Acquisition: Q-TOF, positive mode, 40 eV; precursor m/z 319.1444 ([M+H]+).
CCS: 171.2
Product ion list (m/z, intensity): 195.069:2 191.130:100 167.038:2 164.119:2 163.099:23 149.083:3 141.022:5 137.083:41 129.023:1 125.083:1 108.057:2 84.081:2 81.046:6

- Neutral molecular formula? C15H19ClN6
- Inferred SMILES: c1ccnc(NCC2CCCN2c2cc(NC)ncn2)c1Cl
